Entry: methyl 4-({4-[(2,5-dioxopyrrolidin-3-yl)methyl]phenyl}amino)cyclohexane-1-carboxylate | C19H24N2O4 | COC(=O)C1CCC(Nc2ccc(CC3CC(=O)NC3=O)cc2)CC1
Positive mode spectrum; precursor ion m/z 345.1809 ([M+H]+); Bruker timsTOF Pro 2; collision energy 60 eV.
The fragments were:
ms2 = [(132.0825, 2, "C9H10N+"), (106.0659, 100, "C7H8N+"), (81.0708, 46, "C6H9+"), (79.0552, 20, "C6H7+"), (77.0393, 8, "C6H5+")]
Ion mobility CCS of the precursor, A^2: 185.9
